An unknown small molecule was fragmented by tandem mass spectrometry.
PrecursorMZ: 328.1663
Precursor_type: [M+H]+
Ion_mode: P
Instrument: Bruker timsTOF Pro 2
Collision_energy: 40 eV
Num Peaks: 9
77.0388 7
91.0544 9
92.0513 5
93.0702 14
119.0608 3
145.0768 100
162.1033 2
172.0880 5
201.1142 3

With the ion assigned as [M+H]+, the free molecule has mass 328.1663 - 1.0073 = 327.1590.
Taking C18H21N3O3 from the 36 candidates at 10 ppm (+2.2 ppm error, RDBE 10).
Taking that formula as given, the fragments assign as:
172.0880 C10H10N3+, loss of C8H12O3
145.0768 C9H9N2+, loss of C9H13NO3
93.0702 C7H9+, loss of C11H13N3O3
91.0544 C7H7+, loss of C11H15N3O3
77.0388 C6H5+, loss of C12H17N3O3; phenyl
Parts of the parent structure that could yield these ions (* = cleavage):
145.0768 *C(C)c1nc2ccccc2[nH]1
93.0702 *C1CC2(C1)CC(*)C2
91.0544 *C1CC2(C1)CC(*)C2
Spectrum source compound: CC(NC(=O)C1CC2(CC(C(=O)O)C2)C1)c1nc2ccccc2[nH]1, C18H21N3O3.
